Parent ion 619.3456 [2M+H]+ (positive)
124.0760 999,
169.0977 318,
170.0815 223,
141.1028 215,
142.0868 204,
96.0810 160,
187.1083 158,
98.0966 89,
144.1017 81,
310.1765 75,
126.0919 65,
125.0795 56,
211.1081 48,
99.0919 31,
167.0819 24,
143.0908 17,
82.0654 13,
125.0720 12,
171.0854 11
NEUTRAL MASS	309.1689
FORMULA	C15H23N3O4
FRAGMENTS	187.1083 C8H15N2O3+, 170.0815 C8H12NO3+, 169.0977 C8H13N2O2+, 142.0868 C7H12NO2+, 141.1028 C7H13N2O+, 124.0760 C7H10NO+, 98.0966 C6H12N+, 96.0810 C6H10N+
SMILES	C1C(C)CC(C(=O)O)CN1C(=O)NC1CC(=O)N(C2CC2)C1
INSTRUMENT	Bruker timsTOF Pro 2
COLLISION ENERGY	60 eV
CCS	233.0
